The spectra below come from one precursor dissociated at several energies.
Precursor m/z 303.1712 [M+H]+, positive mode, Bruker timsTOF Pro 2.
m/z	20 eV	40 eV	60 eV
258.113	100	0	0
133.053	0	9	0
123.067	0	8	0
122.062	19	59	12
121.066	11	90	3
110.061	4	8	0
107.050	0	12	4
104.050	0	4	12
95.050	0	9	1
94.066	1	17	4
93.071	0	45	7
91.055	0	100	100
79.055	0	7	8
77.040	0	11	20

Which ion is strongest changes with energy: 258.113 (C15H16NO3+) at the low end, 91.055 (C7H7+) at the high end.
Q: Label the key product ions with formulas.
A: 258.113 C15H16NO3+, 122.062 C7H8NO+, 121.066 C8H9O+, 107.050 C7H7O+, 104.050 C7H6N+, 94.066 C6H8N+, 93.071 C7H9+, 91.055 C7H7+
Q: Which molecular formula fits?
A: C17H22N2O3
Q: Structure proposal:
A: c1ccc(C(CNC(=O)COc2ccc(C)cc2)N(C)C)o1
